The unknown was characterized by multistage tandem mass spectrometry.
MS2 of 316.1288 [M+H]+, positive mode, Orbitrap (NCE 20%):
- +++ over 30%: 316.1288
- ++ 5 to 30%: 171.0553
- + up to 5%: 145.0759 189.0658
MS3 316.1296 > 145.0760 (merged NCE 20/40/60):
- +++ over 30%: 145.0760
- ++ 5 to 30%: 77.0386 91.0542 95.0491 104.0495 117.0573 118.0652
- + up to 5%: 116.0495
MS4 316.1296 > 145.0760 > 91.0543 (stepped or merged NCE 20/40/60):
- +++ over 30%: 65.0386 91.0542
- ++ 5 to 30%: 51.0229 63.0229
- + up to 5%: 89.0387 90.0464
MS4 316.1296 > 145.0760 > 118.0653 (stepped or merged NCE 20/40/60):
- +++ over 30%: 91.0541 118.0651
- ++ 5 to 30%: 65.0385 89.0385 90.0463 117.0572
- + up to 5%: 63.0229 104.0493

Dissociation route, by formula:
C16H18N3O4+ -(C7H9NO4)-> C9H9N2+ -(C2H2N2)-> C7H7+
C16H18N3O4+ -(C7H9NO4)-> C9H9N2+ -(CHN)-> C8H8N+
1. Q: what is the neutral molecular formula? C16H17N3O4
2. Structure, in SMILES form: O=C(O)CC1CN(C(=O)c2cncn2-c2ccccc2)CCO1
3. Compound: 2-[4-(1-phenyl-1H-imidazole-5-carbonyl)morpholin-2-yl]acetic acid
